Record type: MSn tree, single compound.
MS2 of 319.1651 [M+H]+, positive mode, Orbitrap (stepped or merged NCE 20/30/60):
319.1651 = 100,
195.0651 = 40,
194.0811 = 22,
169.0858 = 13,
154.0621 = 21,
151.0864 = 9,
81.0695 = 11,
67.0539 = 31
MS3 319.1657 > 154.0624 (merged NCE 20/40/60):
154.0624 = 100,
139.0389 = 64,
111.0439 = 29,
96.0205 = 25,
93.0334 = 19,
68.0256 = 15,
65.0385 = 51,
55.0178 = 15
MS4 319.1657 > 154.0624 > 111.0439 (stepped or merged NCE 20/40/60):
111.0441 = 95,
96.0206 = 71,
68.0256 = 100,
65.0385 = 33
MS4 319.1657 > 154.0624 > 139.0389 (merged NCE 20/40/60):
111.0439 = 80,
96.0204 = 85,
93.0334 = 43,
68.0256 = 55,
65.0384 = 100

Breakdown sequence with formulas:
C17H23N2O4+ -(C9H13N2O)-> C8H10O3+ -(C2H3O)-> C6H7O2+
C17H23N2O4+ -(C9H13N2O)-> C8H10O3+ -(CH3)-> C7H7O3+
Formula: C17H22N2O4. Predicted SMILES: COc1cc(C(=O)NN=C2CC3CCC2C3)cc(OC)c1OC.
